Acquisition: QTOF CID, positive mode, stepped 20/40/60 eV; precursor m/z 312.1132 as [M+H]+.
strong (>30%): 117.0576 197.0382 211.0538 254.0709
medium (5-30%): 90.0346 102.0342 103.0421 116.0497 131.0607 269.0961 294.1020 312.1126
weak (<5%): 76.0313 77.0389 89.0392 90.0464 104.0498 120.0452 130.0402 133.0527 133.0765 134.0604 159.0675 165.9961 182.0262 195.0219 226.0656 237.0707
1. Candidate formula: C12H17N5O3S
2. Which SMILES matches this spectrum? CC(CO)N(C)S(=O)(=O)c1cccc(-c2nnnn2C)c1
3. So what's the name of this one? N-[(2R)-1-hydroxypropan-2-yl]-N-methyl-3-(1-methyl-1H-1,2,3,4-tetrazol-5-yl)benzene-1-sulfonamide
